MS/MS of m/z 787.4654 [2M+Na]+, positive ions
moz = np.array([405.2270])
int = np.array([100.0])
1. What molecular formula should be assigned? C22H30N4O2
2. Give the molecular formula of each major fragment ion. 405.2270 C22H30N4NaO2+
3. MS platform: Bruker timsTOF Pro 2
4. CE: 20 eV
5. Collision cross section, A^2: 282.1
